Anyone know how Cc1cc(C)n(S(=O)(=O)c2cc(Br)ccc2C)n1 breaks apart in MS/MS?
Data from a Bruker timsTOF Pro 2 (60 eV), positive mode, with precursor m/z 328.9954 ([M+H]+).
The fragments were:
| m/z | rel. int. |
|---|---|
| 89.039 | 91 |
| 90.046 | 100 |
| 95.060 | 2 |
| 168.965 | 23 |
